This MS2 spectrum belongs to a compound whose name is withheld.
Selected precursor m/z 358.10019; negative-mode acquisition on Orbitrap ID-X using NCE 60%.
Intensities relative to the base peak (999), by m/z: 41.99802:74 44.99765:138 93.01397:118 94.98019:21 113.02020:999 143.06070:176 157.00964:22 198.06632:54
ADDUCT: [M+HCOO]-
FORMULA: C17H13F2N3O
GROUPS: amide; benzene ring; imidazole; aryl fluoride
SMILES: O=C(NCc1ccc(-n2ccnc2)cc1)c1ccc(F)c(F)c1
NAME: 3,4-DIFLUORO-N-{[4-(1H-IMIDAZOL-1-YL)PHENYL]METHYL}BENZAMIDE
